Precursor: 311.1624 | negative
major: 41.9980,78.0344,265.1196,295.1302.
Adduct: [M-H]-
Formula: C16H20N6O
Fragments: 295.1302 C15H15N6O-, 265.1196 C14H13N6-, 41.9980 CNO-
Smiles: c1nc(N2CCCC2)nc(N(C)C)c1NC(=O)c1cccnc1
Instrument: Orbitrap ID-X
Collision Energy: NCE 60%
